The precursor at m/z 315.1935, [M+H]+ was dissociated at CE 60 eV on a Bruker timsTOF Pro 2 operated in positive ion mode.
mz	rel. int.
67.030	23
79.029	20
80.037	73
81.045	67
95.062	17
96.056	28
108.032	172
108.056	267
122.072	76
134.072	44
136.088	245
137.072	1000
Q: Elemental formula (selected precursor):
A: C16H23N6O+
Q: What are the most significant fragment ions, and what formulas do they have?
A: 137.072 C7H9N2O+; 136.088 C7H10N3+; 134.072 C7H8N3+; 122.072 C6H8N3+; 108.056 C5H6N3+; 81.045 C4H5N2+; 80.037 C4H4N2+
Q: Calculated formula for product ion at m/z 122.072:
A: C6H8N3+
Q: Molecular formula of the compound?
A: C16H22N6O
Q: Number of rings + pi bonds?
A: 9
Q: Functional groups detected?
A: amide; aniline nitrogen; pyrazole
Q: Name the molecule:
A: 1-(3-propyl-1H-pyrazole-5-carbonyl)-4-(pyridazin-3-yl)-1,4-diazepane
Q: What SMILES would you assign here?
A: CCCc1cc(C(=O)N2CCCN(c3cccnn3)CC2)[nH]n1
